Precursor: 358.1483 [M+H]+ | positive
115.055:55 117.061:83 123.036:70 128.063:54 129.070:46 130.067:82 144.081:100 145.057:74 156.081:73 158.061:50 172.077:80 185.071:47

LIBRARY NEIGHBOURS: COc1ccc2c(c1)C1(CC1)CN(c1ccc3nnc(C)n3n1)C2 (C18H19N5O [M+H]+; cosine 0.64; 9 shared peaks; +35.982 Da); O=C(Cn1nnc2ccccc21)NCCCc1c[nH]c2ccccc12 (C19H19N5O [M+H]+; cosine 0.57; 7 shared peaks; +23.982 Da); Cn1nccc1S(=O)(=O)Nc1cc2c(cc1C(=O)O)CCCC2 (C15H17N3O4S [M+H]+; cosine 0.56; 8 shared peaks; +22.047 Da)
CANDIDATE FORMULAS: C17H24FNO4S (0.0 ppm), C18H17F2N5O (+2.5 ppm), C12H20ClN9O2 (-5.1 ppm), C17H19N5O4 (-7.5 ppm); 65 CHNOPSFCl formulas within 10 ppm
FORMULA: C18H17F2N5O
RDBE: 12
GROUPS: methoxy; benzene ring
SMILES: C12(CC1)CN(c1ccc3nnc(C(F)F)n3n1)Cc1ccc(OC)cc12
INSTRUMENT: Bruker timsTOF Pro 2
COLLISION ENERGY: 60 eV
CCS: 185.6
